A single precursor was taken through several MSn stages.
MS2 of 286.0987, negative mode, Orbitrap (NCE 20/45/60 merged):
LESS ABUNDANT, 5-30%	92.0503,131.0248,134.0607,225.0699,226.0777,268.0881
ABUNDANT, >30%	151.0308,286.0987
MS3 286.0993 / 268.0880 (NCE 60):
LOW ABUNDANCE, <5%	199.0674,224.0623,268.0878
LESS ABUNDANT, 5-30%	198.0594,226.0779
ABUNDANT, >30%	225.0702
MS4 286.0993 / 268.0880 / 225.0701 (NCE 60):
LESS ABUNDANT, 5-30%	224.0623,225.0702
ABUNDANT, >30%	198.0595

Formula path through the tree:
C15H13FN3O2-, minus H2O gives C15H11FN3O-, minus C2H3O gives C13H8FN3-
{"adduct": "[M-H]-", "formula": "C15H14FN3O2", "smiles": "CC(=O)Nc1ccc(C(=O)Nc2ccc(F)cc2N)cc1"}
